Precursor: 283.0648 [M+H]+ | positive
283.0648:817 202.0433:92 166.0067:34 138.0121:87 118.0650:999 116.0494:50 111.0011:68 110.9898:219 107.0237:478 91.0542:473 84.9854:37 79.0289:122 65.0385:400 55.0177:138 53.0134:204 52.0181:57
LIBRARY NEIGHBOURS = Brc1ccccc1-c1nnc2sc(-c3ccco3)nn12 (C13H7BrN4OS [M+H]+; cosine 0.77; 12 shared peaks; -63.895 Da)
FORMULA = C14H10N4OS
FRAGMENTS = 91.0542 C7H7+
GROUPS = benzene ring; furan
SMILES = Cc1ccc(-c2nnc3sc(-c4ccco4)nn23)cc1
INSTRUMENT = Orbitrap ID-X, MSn scans merged into one pseudo-MS2
COLLISION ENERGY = NCE 20/30/40/60 merged
